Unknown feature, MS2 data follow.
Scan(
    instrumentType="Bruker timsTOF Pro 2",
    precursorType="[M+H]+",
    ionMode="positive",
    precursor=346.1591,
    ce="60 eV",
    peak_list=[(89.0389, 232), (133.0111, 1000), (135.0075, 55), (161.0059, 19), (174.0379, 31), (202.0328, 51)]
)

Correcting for [M+H]+, the parent compound comes out at 346.1591 - 1.0073 = 345.1518 Da.
formula_candidates=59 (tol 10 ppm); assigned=C18H23N3O2S; error=+2.1 ppm; rdbe=9
Breaking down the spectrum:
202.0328 C11H8NOS+, loss of C7H16N2O
174.0379 C10H8NS+, loss of C8H16N2O2
Fragment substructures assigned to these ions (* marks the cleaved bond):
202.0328 *C(=O)c1sc(C)nc1-c1ccccc1
174.0379 *c1sc(C)nc1-c1ccccc1
The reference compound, Cc1nc(-c2ccccc2)c(C(=O)N2CCC(O)(CN(C)C)C2)s1, has the formula C18H23N3O2S.
